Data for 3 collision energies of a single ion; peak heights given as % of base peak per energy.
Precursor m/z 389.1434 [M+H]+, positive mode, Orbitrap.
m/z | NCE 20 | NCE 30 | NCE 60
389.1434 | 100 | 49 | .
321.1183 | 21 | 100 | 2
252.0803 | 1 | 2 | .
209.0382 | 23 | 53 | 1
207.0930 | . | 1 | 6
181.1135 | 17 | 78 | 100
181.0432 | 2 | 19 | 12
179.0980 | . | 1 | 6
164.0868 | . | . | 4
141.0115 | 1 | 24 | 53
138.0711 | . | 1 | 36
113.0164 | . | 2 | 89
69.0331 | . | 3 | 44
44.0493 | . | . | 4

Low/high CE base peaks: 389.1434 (C19H22FN4O2S+) / 181.1135 (C10H14FN2+).
Which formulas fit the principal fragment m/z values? 321.1183 C15H18FN4OS+; 209.0382 C9H9N2O2S+; 181.1135 C10H14FN2+; 181.0432 C8H9N2OS+; 141.0115 C5H5N2OS+; 138.0711 C8H9FN+; 113.0164 C4H5N2S+; 69.0331 C4H5O+. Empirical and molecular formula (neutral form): C19H21FN4O2S. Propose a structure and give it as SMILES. O=C(Nc1nc(CC(=O)N2CCN(c3ccc(F)cc3)CC2)cs1)C1CC1.
